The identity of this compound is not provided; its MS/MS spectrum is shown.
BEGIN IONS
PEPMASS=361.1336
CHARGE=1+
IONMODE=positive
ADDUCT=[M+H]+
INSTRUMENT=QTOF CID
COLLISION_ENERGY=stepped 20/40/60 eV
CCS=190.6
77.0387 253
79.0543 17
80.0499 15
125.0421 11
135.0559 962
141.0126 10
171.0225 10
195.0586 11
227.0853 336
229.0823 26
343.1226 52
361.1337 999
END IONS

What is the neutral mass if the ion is [M+H]+? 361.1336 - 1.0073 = 360.1263 Da.
Entry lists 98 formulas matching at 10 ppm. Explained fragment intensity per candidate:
C10H20N10OS2 +0.1 ppm, 100%
C14H21FN4O4S -1.2 ppm, 100%
C17H20N4O3S +2.0 ppm, 100%
Peak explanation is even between C17H20N4O3S and C10H20N10OS2. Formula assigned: C17H20N4O3S (+2.0 ppm, RDBE 10).
Taking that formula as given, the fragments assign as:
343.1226 C17H19N4O2S+, loss of water (H2O)
227.0853 C10H15N2O2S+, loss of C7H6N2O
135.0559 C7H7N2O+, loss of C10H14N2O2S
Bond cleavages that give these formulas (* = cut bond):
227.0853 *Nc1nc(C2CCCC2)c(C(=O)OC)s1
135.0559 *C(=O)c1cc(C2CC2)[nH]n1
ID: COC(=O)c1sc(NC(=O)c2cc(C3CC3)[nH]n2)nc1C1CCCC1  FORMULA: C17H20N4O3S
